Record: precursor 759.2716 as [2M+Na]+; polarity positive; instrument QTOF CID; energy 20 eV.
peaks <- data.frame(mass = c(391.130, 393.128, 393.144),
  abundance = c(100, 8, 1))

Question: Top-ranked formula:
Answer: C17H24N2O5S
Question: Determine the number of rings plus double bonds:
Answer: 7
